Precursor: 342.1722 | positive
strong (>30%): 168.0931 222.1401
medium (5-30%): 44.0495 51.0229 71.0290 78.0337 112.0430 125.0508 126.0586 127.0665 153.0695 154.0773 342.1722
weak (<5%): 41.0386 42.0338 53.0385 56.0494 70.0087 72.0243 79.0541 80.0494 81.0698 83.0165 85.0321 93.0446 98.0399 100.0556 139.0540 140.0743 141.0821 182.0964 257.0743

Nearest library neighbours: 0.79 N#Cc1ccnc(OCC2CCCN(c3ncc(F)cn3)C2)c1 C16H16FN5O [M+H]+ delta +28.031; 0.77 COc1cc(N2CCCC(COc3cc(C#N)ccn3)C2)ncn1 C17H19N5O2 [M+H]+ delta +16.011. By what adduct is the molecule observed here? [M+H]+. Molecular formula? C18H20FN5O. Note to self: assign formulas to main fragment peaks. 222.1401 C12H17FN3+, 168.0931 C8H11FN3+, 154.0773 C7H9FN3+, 127.0665 C6H8FN2+, 125.0508 C6H6FN2+, 78.0337 C5H4N+, 51.0229 C4H3+, 44.0495 C2H6N+. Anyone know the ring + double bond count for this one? 11. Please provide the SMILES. CCc1ncnc(N2CCCC(COc3cc(C#N)ccn3)C2)c1F. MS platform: Orbitrap ID-X, MSn scans merged into one pseudo-MS2. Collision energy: stepped or merged NCE 20/30/40/60.
